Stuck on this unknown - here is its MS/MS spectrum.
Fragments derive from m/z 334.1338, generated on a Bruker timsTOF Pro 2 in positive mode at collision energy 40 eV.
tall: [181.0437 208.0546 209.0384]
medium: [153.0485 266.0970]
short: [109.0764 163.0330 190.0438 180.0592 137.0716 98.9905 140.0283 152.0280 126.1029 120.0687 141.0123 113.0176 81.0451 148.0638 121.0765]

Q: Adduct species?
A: [M+H]+
Q: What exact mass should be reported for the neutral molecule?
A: 333.1259
Q: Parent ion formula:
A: C15H20N5O2S+
Q: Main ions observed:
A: 266.0970 C12H16N3O2S+; 209.0384 C9H9N2O2S+; 208.0546 C9H10N3OS+; 190.0438 C9H8N3S+; 181.0437 C8H9N2OS+; 163.0330 C8H7N2S+; 153.0485 C7H9N2S+; 109.0764 C6H9N2+
Q: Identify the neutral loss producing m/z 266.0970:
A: C3H4N2
Q: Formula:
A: C15H19N5O2S
Q: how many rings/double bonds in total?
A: 9
Q: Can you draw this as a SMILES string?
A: CC(Cn1cccn1)NC(=O)Cc1csc(N2CCCC2=O)n1
